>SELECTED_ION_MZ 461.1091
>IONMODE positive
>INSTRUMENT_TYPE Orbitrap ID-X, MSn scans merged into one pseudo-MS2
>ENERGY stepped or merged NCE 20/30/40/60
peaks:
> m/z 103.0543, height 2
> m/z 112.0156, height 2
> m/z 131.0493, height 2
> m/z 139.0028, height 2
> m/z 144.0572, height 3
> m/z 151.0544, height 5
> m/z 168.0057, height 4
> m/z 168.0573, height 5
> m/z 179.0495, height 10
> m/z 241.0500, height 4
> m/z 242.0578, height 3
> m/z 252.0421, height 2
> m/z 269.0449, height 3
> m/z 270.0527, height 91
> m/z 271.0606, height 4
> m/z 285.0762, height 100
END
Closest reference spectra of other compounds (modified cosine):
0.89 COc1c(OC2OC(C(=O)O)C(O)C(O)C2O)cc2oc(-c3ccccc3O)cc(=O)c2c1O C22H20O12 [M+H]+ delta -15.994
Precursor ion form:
[M+H]+
Neutral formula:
C22H20O11
What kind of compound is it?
Flavonoid glycosides
Compound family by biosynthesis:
Shikimates and Phenylpropanoids / Flavonoids
Can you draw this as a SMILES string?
COc1c(OC2OC(C(=O)O)C(O)C(O)C2O)cc(O)c2c(=O)cc(-c3ccccc3)oc12
Name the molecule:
Wogonoside
